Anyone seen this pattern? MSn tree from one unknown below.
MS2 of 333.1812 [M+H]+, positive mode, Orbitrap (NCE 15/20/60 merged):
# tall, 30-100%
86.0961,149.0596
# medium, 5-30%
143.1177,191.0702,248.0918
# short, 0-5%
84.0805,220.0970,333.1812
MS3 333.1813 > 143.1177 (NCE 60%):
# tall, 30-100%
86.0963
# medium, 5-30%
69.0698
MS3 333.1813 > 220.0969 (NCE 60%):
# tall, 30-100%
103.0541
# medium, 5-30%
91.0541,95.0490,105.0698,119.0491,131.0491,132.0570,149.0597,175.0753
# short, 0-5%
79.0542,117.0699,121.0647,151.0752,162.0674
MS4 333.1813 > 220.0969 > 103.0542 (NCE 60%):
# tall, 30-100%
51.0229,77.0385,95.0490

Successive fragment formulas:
C18H25N2O4+ -(C11H10O3)-> C7H15N2O+
C18H25N2O4+ -(C6H11NO)-> C12H14NO3+ -(C4H7NO3)-> C8H7+
Question: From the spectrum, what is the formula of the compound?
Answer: C18H24N2O4
Question: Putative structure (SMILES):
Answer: O=C(CCc1ccc2c(c1)OCCO2)NCC(=O)N1CCCCC1
